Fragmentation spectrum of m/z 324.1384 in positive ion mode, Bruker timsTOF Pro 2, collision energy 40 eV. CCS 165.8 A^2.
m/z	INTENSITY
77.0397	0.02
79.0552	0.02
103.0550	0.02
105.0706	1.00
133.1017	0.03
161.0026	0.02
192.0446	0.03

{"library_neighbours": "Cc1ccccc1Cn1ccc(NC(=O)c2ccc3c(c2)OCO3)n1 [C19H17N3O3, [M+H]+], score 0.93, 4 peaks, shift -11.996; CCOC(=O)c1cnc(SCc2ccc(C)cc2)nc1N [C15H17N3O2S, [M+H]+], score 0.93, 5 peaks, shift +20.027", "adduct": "[M+H]+", "neutral_mass": "323.1304", "formula": "C15H21N3O3S", "fragments": "133.1017 C10H13+; 105.0706 C8H9+", "diagnostic_ions": "77.0397 = phenyl", "groups": "sulfonamide, benzene ring", "smiles": "Cc1ccc(CC(C)N(C)S(=O)(=O)c2c(N)noc2C)cc1"}
